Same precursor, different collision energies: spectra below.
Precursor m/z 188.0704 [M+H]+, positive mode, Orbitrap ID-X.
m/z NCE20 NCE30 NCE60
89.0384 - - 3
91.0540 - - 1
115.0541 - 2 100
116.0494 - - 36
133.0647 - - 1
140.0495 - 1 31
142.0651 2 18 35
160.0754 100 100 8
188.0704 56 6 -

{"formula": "C11H9NO2", "class": "Organoheterocyclic compounds / Quinolines and derivatives", "smiles": "Cc1cc(C(=O)O)nc2ccccc12"}
